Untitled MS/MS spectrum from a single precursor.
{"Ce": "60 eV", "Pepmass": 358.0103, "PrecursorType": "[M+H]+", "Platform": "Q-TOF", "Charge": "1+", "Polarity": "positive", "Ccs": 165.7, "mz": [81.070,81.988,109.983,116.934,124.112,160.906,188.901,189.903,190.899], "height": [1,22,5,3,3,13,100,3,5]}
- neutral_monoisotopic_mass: 357.0034
- Looking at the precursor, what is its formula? C14H17BrNO3S+
- Which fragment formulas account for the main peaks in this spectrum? 188.901 C5H2BrOS+; 160.906 C4H2BrS+; 81.988 C4H2S+
- m/z 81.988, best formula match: C4H2S+
- What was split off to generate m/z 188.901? C9H15NO2
- What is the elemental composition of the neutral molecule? C14H16BrNO3S
- Calculate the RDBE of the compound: 7
- functional_groups: carboxylic acid; amide; pyrrolidine; thiophene; aryl bromide
- Structure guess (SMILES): O=C(O)C1CC2CCCCC2N1C(=O)c1sccc1Br
- Any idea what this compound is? 1-(3-bromothiophene-2-carbonyl)-octahydro-1H-indole-2-carboxylic acid
